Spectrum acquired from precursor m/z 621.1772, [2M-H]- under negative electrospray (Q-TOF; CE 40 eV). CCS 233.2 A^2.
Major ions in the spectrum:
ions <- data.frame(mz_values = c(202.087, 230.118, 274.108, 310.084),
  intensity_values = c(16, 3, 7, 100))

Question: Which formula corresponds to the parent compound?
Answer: C15H18ClNO4
Question: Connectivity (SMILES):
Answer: CC(NC(=O)C1(c2ccccc2Cl)CCOCC1)C(=O)O
